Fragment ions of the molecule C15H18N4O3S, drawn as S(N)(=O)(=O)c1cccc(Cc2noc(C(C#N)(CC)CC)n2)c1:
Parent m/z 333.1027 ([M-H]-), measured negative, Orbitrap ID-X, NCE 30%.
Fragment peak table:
41.9981 = 4, 164.0822 = 100 = C8H10N3O-, 172.0510 = 2, 193.0070 = 8 = C8H5N2O2S-, 236.0129 = 20 = C9H6N3O3S-, 333.1022 = 14 = C15H17N4O3S-
